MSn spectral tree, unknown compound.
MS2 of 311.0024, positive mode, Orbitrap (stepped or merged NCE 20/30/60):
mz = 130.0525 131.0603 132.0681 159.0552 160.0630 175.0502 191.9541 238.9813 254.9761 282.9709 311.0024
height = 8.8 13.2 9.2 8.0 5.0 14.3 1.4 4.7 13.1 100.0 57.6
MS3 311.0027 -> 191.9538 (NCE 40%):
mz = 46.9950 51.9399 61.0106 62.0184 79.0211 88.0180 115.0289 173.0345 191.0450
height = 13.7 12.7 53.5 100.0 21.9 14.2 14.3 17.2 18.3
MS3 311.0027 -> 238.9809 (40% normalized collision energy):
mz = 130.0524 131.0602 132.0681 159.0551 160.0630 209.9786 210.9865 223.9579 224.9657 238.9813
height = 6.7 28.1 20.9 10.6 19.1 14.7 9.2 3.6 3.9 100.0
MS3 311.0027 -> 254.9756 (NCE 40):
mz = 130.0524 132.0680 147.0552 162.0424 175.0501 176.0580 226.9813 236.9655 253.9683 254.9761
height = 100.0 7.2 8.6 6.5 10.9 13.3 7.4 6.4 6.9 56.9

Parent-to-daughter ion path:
C12H12BrN2O3+ -(C3H4O2)-> C9H8BrN2O+
C12H12BrN2O3+ -(C3H4O)-> C9H8BrN2O2+
{"adduct": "[M+H]+", "formula": "C12H11BrN2O3", "smiles": "CCOC(=O)c1cnc2ccc(OC)nc2c1Br", "name": "Ethyl 4-bromo-6-methoxy-1,5-naphthyridine-3-carboxylate"}
